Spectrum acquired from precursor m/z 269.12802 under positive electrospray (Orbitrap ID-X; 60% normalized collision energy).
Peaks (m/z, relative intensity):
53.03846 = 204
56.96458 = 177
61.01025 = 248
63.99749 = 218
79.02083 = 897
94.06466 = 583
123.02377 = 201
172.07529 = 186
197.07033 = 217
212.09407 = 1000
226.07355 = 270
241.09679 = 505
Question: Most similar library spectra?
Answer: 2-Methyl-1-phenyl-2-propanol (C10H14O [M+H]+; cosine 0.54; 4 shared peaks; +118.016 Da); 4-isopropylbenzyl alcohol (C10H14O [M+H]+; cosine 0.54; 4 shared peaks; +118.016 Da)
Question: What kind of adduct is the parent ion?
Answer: [M+H-H2O]+
Question: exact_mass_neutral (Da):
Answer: 286.1317
Question: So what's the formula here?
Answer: C16H18N2O3
Question: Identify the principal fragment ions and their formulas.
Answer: 241.09679 C14H13N2O2+, 212.09407 C13H12N2O+, 94.06466 C6H8N+
Question: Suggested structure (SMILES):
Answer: O=C(Nc1c(C)ccn(C)c1=O)c1ccc(OCC)cc1
